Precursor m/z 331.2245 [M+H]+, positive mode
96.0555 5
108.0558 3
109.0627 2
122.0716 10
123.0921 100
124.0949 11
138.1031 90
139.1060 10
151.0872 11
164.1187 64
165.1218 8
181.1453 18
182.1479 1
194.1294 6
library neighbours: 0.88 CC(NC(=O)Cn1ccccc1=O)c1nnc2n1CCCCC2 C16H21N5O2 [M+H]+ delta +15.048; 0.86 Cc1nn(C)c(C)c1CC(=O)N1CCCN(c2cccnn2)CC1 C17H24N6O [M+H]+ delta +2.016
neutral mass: 330.2168
formula: C17H26N6O
fragments: 181.1453 C9H17N4+, 164.1187 C9H14N3+, 151.0872 C8H11N2O+, 138.1031 C7H12N3+, 123.0921 C7H11N2+
smiles: Cc1nn(C)c(C)c1CC(=O)NC(C)c1nnc2n1CCCCC2
name: N-(1-{5H,6H,7H,8H,9H-[1,2,4]triazolo[4,3-a]azepin-3-yl}ethyl)-2-(1,3,5-trimethyl-1H-pyrazol-4-yl)acetamide
instrument: Bruker timsTOF Pro 2
collision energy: 40 eV
ccs: 180.8
